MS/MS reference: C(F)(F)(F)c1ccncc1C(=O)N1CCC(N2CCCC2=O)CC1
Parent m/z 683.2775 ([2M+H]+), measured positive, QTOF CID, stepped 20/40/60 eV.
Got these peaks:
m/e | abundance [%]
----- | -----
86.061 | 2
174.015 | 18
342.142 | 100
Ion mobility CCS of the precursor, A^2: 246.9
